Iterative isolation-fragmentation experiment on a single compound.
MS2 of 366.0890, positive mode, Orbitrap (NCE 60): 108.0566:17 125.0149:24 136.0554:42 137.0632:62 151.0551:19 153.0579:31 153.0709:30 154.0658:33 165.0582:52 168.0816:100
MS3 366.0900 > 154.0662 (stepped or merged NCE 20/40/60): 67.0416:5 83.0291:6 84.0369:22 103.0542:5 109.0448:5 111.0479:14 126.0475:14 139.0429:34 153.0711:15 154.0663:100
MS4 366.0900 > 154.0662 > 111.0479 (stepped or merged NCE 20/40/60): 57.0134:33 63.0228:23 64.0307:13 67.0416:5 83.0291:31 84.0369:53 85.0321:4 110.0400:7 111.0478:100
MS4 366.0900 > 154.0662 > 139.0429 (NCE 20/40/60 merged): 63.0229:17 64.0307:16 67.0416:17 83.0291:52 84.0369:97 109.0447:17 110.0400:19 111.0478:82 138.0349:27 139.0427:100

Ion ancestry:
C18H18ClFNO4+ -(C10H9ClO3)-> C8H9FNO+ -(C2H3O)-> C6H6FN+
C18H18ClFNO4+ -(C10H9ClO3)-> C8H9FNO+ -(CH3)-> C7H6FNO+
1. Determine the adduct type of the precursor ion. [M+H]+
2. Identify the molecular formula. C18H17ClFNO4
3. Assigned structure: COc1ccc(N2Cc3cc(Cl)cc(OC)c3OC(C)C2=O)cc1F
